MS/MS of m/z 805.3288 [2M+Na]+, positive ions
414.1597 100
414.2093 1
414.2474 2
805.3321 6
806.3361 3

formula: C20H23F2N3O3
rdbe: 10
instrument: Bruker timsTOF Pro 2
collision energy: 20 eV
ccs: 278.6
